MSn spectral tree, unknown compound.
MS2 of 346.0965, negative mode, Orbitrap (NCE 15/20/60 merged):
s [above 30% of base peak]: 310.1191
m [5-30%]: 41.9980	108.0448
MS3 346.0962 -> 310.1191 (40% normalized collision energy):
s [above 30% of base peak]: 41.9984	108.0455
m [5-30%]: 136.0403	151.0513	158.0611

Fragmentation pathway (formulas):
C17H17ClN3O3- -(ClH)-> C17H16N3O3-
- Ion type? [M+Cl]-
- Formula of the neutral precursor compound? C17H17N3O3
- Annotated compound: (3S)-2-(2-hydroxy-6-methylpyridine-4-carbonyl)-1,2,3,4-tetrahydroisoquinoline-3-carboxamide
- Predicted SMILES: Cc1cc(C(=O)N2Cc3ccccc3CC2C(N)=O)cc(=O)[nH]1
